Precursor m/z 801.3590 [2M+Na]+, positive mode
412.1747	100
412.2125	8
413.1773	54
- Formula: C22H23N5O2
- Exercise: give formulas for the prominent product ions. 412.1747 C22H23N5NaO2+
- Instrument: Bruker timsTOF Pro 2
- CE: 20/40/60 eV combined
- CCS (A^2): 273.3
